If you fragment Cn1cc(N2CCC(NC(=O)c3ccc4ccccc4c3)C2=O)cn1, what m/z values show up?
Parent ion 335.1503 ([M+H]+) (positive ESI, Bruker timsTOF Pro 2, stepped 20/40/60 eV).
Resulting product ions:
(127.055,68) (C10H7+); (155.050,100) (C11H7O+); (164.083,8) (C8H10N3O+); (317.141,3) (C19H17N4O+);
(335.151,10) (C19H19N4O2+)
Ion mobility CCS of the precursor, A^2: 184.9
